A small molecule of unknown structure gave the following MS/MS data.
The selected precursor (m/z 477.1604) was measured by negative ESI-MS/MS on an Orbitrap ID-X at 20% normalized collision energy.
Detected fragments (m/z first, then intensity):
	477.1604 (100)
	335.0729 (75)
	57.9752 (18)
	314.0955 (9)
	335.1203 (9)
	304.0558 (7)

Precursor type [M-H]-; M(neutral) = 477.1604 + 1.0073 = 478.1677 Da.
Neutral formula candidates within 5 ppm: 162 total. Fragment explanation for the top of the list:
C16H28FN8O4PS +0.2 ppm, 100%
C18H31F4N2O4PS -0.3 ppm, 92%
C25H26N4O4S +0.4 ppm, 100%
C17H27F5N4O4S +0.8 ppm, 94%
C18H32ClN6O3PS -1.3 ppm, 92%
Tie-break: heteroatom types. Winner C25H26N4O4S (+0.4 ppm, RDBE 15); runner-up C16H28FN8O4PS needs more element kinds.
Formulas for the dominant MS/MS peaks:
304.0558 C17H10N3OS-, loss of C8H15NO3
57.9752 CNS-, loss of C24H25N3O4
These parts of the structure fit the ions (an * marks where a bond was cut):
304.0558 *Sc1nc2c([nH]c3ccccc32)c(=O)n1-c1cc(C)ccc1*
Confirmed: COc1ccc(C)cc1-n1c(SCC(=O)NCC2CCCO2)nc2c([nH]c3ccccc32)c1=O (C25H26N4O4S).
Chiral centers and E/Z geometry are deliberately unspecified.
